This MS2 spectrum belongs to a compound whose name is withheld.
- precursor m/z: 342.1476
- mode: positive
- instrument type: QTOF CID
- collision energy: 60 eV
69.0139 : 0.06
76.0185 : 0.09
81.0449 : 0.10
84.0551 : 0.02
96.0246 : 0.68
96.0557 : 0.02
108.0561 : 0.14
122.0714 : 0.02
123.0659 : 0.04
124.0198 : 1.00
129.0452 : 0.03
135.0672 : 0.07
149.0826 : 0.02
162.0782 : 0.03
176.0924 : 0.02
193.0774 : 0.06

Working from [M+H]+: M = 342.1476 - 1.0073 = 341.1403 Da.
formula_candidates=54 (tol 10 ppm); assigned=C16H16FN7O; error=+0.8 ppm; rdbe=12
Going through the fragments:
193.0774 C10H10FN2O+, loss of C6H7N5
124.0198 C6H3FNO+, loss of C10H14N6
96.0246 C5H3FN+, loss of C11H14N6O
81.0449 C4H5N2+, loss of C12H12FN5O
76.0185 C5H2N+, loss of C11H15FN6O
The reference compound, Cc1nc2cncc(N3CCN(C(=O)c4ccncc4F)CC3)n2n1, has the formula C16H16FN7O.
